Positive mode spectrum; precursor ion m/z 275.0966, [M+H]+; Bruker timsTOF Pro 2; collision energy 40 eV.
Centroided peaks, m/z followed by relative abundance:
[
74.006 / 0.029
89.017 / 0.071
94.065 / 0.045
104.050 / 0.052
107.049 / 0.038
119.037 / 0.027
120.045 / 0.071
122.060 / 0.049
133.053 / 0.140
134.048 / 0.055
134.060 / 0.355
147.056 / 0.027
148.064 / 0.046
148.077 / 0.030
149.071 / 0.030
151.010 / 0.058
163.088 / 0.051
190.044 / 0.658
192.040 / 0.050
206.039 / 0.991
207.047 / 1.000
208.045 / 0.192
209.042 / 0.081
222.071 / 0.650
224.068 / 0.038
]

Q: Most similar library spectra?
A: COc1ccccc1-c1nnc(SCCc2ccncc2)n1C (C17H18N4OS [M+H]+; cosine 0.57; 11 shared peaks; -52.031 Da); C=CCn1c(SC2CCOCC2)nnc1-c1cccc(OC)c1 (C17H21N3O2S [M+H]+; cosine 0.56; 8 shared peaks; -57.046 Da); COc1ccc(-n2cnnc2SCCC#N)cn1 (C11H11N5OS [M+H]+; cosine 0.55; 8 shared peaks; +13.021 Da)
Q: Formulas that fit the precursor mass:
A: C13H14N4OS (+1.8 ppm), C8H18O10 (-2.5 ppm), C12H16ClFN2O2 (+3.2 ppm), C9H14N4O6 (-7.3 ppm), C9H20ClFN2O2S (-9.1 ppm); 33 CHNOPSFCl formulas within 10 ppm
Q: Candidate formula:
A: C13H14N4OS
Q: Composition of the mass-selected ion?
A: C13H15N4OS+
Q: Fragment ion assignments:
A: 222.071 C10H12N3OS+; 207.047 C9H9N3OS+; 206.039 C9H8N3OS+; 190.044 C9H8N3S+; 107.049 C7H7O+
Q: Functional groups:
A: methoxy, nitrile, thioether, benzene ring
Q: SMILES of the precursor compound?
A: C(C#N)CSc1nnc(-c2ccccc2OC)n1C
Q: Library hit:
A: 3-{[5-(2-methoxyphenyl)-4-methyl-4H-1,2,4-triazol-3-yl]sulfanyl}propanenitrile
